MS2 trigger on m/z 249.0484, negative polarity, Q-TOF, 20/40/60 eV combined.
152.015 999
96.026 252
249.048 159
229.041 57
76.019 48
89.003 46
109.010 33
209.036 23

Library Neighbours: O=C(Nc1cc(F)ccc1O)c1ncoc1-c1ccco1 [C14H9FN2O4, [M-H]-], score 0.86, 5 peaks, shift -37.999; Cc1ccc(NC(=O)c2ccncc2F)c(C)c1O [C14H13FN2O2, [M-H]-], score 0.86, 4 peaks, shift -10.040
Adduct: [M-H]-
Candidate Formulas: C12H8F2N2O2 (+1.2 ppm), C10H13F2O3P (-5.4 ppm), C11H13ClF2O2 (-6.1 ppm); 22 CHNOPSFCl formulas within 10 ppm
Formula: C12H8F2N2O2
Fragments: 229.041 C12H6FN2O2-; 152.015 C7H3FNO2-; 109.010 C6H2FO-; 96.026 C5H3FN-; 89.003 C6HO-; 76.019 C5H2N-
Smiles: O=C(Nc1cc(O)cc(F)c1)c1ccncc1F
